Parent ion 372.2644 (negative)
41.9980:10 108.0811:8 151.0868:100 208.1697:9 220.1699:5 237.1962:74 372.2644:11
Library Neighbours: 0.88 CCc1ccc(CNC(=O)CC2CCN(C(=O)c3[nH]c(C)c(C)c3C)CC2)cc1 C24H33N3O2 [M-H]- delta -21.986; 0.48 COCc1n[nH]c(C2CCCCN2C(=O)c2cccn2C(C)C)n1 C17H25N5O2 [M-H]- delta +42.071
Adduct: [M-H]-
Neutral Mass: 373.2729
Formula: C22H35N3O2
Name: N-cycloheptyl-2-[1-(3,4,5-trimethyl-1H-pyrrole-2-carbonyl)piperidin-4-yl]acetamide
Smiles: c1(C)c(C(=O)N2CCC(CC(=O)NC3CCCCCC3)CC2)[nH]c(C)c1C
Instrument: Orbitrap ID-X
Collision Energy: NCE 45
